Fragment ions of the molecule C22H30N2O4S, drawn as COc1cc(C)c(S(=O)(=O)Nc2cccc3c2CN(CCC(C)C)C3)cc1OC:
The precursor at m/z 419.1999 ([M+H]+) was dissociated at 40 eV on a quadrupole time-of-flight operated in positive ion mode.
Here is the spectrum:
118.065 2 C8H8N+
119.073 13 C8H9N+
133.077 88 C8H9N2+
147.092 20 C9H11N2+
161.108 3 C10H13N2+
203.155 4 C13H19N2+
204.163 100 C13H20N2+
237.116 3
238.123 2
253.112 5
255.126 2
419.202 14 C22H31N2O4S+
